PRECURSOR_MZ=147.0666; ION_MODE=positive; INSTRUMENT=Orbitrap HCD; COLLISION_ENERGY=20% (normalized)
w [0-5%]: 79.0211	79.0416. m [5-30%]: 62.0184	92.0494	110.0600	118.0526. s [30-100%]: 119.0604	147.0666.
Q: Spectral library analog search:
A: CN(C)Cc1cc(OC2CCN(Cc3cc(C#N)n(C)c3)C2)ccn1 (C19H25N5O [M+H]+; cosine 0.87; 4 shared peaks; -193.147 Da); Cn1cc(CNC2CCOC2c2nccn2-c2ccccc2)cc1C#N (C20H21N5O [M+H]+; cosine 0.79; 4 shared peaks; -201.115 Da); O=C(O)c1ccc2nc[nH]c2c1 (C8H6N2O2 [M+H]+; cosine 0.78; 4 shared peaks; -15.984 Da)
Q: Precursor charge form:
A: [M+H]+
Q: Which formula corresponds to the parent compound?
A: C7H6N4
Q: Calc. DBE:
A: 7
